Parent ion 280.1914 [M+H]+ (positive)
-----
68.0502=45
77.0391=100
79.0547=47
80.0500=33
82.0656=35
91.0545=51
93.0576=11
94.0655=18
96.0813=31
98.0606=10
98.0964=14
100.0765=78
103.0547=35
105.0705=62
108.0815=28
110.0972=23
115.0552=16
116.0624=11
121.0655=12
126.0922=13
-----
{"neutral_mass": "279.1834", "candidate_formulas": "C9H25N7OS (0.0 ppm), C16H25NO3 (+2.4 ppm), C14H22FN5 (-6.4 ppm); 9 CHNOPSFCl formulas within 10 ppm", "formula": "C16H25NO3", "fragments": "105.0705 C8H9+; 100.0765 C5H10NO+; 77.0391 C6H5+", "diagnostic_ions": "77.0391 = phenyl", "smiles": "COC1CC(CO)N(CCOc2cc(C)ccc2C)C1", "instrument": "Bruker timsTOF Pro 2", "collision_energy": "60 eV", "ccs": "166.9"}
